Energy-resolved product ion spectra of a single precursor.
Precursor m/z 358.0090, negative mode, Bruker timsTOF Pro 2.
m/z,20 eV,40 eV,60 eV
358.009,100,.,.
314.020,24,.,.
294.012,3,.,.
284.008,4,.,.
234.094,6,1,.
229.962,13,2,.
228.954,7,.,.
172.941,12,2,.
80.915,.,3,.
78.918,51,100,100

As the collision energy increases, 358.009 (C14H14BrFNO4-) gives way to 78.918 (Br-) as the dominant ion.
1. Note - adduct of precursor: [M-H]-
2. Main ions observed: 314.020 C13H14BrFNO2-, 229.962 C8H6BrFNO-, 172.941 C6H3BrF-, 78.918 Br-
3. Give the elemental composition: C14H15BrFNO4
4. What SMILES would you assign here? O=C(O)CN(C(=O)c1cc(F)cc(Br)c1)C1CCOCC1
5. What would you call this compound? 2-[1-(3-bromo-5-fluorophenyl)-N-(oxan-4-yl)formamido]acetic acid
